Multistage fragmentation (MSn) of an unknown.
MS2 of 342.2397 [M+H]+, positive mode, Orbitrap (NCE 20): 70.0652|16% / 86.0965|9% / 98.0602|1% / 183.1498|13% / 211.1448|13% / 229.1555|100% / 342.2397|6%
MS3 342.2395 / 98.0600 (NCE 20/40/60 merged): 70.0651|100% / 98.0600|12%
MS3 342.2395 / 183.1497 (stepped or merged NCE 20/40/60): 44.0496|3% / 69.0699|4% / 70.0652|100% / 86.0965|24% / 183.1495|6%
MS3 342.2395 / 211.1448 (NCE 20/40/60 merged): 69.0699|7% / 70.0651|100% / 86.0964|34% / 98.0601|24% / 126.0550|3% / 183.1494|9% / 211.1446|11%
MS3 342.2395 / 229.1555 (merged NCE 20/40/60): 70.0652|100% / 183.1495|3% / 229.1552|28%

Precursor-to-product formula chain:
C17H32N3O4+, minus C12H24N2O3 gives C5H8NO+
C17H32N3O4+, minus C7H13NO3 gives C10H19N2O+
C17H32N3O4+, minus C6H13NO2 gives C11H19N2O2+
C17H32N3O4+, minus C6H11NO gives C11H21N2O3+
1. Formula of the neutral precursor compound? C17H31N3O4
2. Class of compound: Organic acids and derivatives > Carboxylic acids and derivatives > Amino acids, peptides, and analogues
3. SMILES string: C(N)(C(=O)N1CCCC1C(=O)NC(C(=O)O)C(C)CC)C(C)CC
4. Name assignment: diprotin A
5. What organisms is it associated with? Bacillus cereus
